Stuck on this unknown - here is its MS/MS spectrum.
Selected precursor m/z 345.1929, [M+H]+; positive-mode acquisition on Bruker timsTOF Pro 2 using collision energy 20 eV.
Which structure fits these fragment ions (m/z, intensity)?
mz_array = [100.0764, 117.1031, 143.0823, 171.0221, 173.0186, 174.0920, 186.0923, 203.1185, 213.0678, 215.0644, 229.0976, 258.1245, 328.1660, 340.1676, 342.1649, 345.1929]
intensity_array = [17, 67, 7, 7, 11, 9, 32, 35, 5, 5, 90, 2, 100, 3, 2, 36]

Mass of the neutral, [M+H]+ basis: 345.1929 - 1.0073 = 344.1856 Da
Entry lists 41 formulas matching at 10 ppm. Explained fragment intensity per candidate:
C11H24N10OS +0.3 ppm, 93%
C9H26FN8O3P +2.0 ppm, 91%
C18H24N4O3 +2.3 ppm, 93%
C12H25N8O2P +5.3 ppm, 84%
C11H21FN10O2 +6.8 ppm, 93%
Equal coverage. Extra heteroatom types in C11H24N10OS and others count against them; C18H24N4O3 stands (+2.3 ppm, RDBE 9).
Peak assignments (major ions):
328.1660 C18H22N3O3+, loss of ammonia (H3N)
229.0976 C13H13N2O2+, loss of C5H12N2O
203.1185 C12H15N2O+, loss of C6H10N2O2
186.0923 C12H12NO+, loss of C6H13N3O2
174.0920 C11H12NO+, loss of C7H13N3O2
117.1031 C5H13N2O+, loss of C13H12N2O2
100.0764 C5H10NO+, loss of C13H15N3O2
Each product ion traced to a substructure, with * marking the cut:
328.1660 *C(=O)C(C)(C)CNC(=O)NCCc1coc(-c2ccc(C)cc2)n1
229.0976 *C(=O)NCCc1coc(-c2ccc(C)cc2)n1
203.1185 *NCCc1coc(-c2ccc(C)cc2)n1
186.0923 *CCc1coc(-c2ccc(C)cc2)n1
Annotated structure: 2,2-dimethyl-3-[({2-[2-(4-methylphenyl)-1,3-oxazol-4-yl]ethyl}carbamoyl)amino]propanamide (C18H24N4O3), Cc1ccc(-c2nc(CCNC(=O)NCC(C)(C)C(N)=O)co2)cc1
Positional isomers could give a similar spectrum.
